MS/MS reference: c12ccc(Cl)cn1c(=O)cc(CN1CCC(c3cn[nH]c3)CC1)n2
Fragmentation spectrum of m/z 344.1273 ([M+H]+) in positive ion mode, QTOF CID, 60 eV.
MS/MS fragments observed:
165.022 (100, C8H6ClN2+), 139.007 (50), 111.996 (42), 93.046 (30), 193.017 (28, C9H6ClN2O+), 167.038 (26, C8H8ClN2+), 121.077 (14, C7H9N2+), 179.038 (13), 131.061 (9, C8H7N2+), 94.066 (9, C6H8N+), 132.069 (6, C8H8N2+), 181.017 (5, C8H6ClN2O+)
